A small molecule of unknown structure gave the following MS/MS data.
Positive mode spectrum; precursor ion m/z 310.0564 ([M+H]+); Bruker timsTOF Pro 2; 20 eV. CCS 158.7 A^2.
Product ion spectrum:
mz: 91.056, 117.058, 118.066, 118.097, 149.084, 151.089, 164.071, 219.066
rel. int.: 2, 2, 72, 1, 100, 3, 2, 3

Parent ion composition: C14H16NO3S2+. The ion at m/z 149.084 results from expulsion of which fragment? C5H5O2S2. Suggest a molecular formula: C14H15NO3S2. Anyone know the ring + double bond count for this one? 8. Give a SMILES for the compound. Cc1ccc(S(=O)(=O)N2c3ccccc3CC2CO)s1.
